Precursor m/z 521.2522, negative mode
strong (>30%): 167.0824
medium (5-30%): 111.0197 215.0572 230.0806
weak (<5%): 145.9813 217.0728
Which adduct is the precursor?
[M-H]-
Possible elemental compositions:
C27H34N6O5 (+0.8 ppm), C32H39FO3S (-1.8 ppm), C19H39ClN10O3S (-4.0 ppm), C20H42F3N4O4PS (-4.2 ppm); 139 CHNOPSFCl formulas within 5 ppm
Molecular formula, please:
C27H34N6O5
Which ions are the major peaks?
215.0572 C10H7N4O2-; 167.0824 C8H11N2O2-
Identify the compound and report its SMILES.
O=C(NC(C)(C)C)C1CN(c2nc(N)c3cc(OC)c(OC)cc3n2)CCN1C(=O)OCc1ccccc1
Instrument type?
Orbitrap ID-X
Which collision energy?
NCE 60
